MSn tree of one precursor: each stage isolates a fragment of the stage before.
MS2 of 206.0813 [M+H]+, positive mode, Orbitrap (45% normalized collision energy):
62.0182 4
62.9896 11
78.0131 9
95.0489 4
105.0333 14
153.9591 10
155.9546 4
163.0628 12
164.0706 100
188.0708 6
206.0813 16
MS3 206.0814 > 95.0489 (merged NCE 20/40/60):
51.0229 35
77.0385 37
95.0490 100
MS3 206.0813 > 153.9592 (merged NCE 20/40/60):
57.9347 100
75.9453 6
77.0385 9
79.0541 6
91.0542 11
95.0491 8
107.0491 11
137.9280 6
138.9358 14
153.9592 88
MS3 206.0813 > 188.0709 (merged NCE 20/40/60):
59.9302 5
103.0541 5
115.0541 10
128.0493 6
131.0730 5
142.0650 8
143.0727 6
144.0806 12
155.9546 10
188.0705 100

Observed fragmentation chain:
C11H12NO3+ -(C5H5NO2)-> C6H7O+
C11H12NO3+ -(H2O)-> C11H10NO2+
- Neutral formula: C11H11NO3
- Assigned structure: CN1C(=O)CCc2ccc(C(=O)O)cc21
